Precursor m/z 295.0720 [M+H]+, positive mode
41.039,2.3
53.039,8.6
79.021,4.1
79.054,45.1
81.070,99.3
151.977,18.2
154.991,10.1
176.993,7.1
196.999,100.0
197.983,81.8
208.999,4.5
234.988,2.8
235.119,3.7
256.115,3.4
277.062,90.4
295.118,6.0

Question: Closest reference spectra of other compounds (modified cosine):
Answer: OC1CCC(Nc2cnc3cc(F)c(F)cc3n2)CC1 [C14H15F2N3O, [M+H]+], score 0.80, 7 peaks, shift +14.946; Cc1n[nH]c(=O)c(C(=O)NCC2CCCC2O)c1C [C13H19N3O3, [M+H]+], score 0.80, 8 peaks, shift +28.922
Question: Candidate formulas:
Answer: C9H10N8O2S (-0.1 ppm), C11H13F3N2O2S (-0.9 ppm), C6H17ClFN4O4P (-4.3 ppm), C12H14F3O3P (+5.0 ppm); 27 CHNOPSFCl formulas within 5 ppm
Question: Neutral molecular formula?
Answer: C11H13F3N2O2S
Question: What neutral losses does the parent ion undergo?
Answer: H2O (water) to 277.062
Question: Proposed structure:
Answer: s1cnc(C(=O)NCC2(O)CCCC2)c1C(F)(F)F
Question: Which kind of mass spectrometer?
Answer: Orbitrap ID-X
Question: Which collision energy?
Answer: stepped or merged NCE 15/20/60
